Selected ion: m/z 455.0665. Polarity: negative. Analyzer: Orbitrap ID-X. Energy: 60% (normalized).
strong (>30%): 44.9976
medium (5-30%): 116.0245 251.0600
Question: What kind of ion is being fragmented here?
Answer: [M+HCOO]-
Question: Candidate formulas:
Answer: C17H16F2N4O2S2 (+0.1 ppm), C11H24ClN2O8PS (+0.8 ppm), C18H20FN2O2PS2 (-1.2 ppm), C27H10N2O3 (-2.1 ppm), C20H15F4O3P (-2.9 ppm); 127 CHNOPSFCl formulas within 5 ppm
Question: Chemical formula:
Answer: C17H16F2N4O2S2
Question: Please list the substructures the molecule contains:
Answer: sulfonamide; thioether; benzene ring; pyridine; pyrrolidine; aryl fluoride
Question: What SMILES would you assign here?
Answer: Fc1cc(F)cc(CSc2nnc3c(S(=O)(=O)N4CCCC4)cccn23)c1
Question: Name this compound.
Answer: 1-[(3-{[(3,5-DIFLUOROPHENYL)METHYL]SULFANYL}-[1,2,4]TRIAZOLO[4,3-A]PYRIDIN-8-YL)SULFONYL]PYRROLIDINE
